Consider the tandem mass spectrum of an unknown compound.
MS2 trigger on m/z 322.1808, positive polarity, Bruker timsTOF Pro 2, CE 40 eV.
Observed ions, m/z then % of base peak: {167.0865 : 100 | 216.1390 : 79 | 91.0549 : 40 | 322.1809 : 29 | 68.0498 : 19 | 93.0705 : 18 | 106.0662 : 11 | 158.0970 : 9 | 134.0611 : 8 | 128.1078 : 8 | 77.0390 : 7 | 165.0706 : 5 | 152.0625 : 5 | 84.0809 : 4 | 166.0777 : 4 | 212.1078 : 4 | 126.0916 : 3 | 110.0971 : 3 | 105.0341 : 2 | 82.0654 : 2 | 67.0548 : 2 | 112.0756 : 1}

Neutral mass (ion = [M+H]+): 322.1808 - 1.0073 = 321.1735 Da.
We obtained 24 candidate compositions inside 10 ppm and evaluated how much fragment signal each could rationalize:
C14H23N7S -0.1 ppm, 93%
C21H23NO2 +2.0 ppm, 100%
C11H21F2N7O2 +3.3 ppm, 91%
C14H20FN7O +6.8 ppm, 98%
C16H21F2N5 -9.3 ppm, 93%
Tied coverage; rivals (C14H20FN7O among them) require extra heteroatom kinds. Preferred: C21H23NO2, +2.0 ppm, RDBE 11.
Subformula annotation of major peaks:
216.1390 C14H18NO+, loss of C7H6O
167.0865 C13H11+, loss of C8H13NO2
158.0970 C11H12N+, loss of C10H12O2
134.0611 C8H8NO+, loss of C13H16O
128.1078 C7H14NO+, loss of C14H10O
106.0662 C7H8N+, loss of C14H16O2
93.0705 C7H9+, loss of C14H15NO2
91.0549 C7H7+, loss of C14H17NO2; benzyl/tropylium
68.0498 C4H6N+, loss of C17H18O2
Cleavage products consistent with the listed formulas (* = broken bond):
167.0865 *C(c1ccccc1)c1ccccc1
134.0611 *C(=O)N1C2CCC1CC(*)C2
128.1078 *N1C2CCC1CC(O)C2
106.0662 *C1CC2CCC(C1)N2*
Record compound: 1-{3-hydroxy-8-azabicyclo[3.2.1]octan-8-yl}-2,2-diphenylethan-1-one [C21H23NO2] C1C(O)CC2CCC1N2C(=O)C(c1ccccc1)c1ccccc1
